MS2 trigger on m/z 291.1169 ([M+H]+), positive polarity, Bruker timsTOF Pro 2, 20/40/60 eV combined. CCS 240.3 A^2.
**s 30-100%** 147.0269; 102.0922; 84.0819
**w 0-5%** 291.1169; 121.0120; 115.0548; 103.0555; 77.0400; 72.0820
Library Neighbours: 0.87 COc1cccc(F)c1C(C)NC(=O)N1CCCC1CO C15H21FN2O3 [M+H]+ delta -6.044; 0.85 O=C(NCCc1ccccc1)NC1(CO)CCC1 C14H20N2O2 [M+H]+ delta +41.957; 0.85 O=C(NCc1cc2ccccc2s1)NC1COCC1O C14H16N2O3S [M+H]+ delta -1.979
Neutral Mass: 290.1089
Candidate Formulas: C10H21F3N2S2 (-0.7 ppm), C9H17F3N2O5 (+2.3 ppm), C15H18N2O2S (+2.5 ppm), C13H23O3PS (-3.2 ppm); 37 CHNOPSFCl formulas within 10 ppm
Formula: C15H18N2O2S
Fragments: 147.0269 C9H7S+; 102.0922 C5H12NO+; 84.0819 C5H10N+
Groups: alcohol; urea; benzene ring; thiophene
Smiles: O=C(NCc1cc2ccccc2s1)NC1(CCO)CC1
